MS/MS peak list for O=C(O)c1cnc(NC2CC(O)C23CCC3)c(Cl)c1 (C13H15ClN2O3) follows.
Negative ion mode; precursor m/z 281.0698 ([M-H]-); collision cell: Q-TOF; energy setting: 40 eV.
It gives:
big peaks, 30-100%: 127.007
mid-size peaks, 5-30%: 124.076, 159.092
small peaks, 0-5%: 93.045, 131.062, 119.060
